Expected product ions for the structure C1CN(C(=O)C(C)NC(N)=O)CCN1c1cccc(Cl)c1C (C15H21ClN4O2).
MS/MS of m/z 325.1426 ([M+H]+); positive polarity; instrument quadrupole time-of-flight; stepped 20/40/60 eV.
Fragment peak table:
87.056/3 115.051/2 117.058/2 118.066/6 132.081/7 133.089/17 154.042/2 167.082/2 168.058/27 209.084/4 211.100/100 265.074/3 282.137/47 308.117/18 325.143/2
